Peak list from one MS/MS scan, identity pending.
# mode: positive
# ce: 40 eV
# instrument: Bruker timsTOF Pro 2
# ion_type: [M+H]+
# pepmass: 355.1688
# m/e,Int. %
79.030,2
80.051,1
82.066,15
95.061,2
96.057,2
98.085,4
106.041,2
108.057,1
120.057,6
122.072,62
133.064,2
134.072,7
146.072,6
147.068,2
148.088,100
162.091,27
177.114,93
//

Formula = C18H19FN6O
Smiles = Cc1cc(-c2noc(CN3CCN(c4cnccn4)CC3)n2)ccc1F
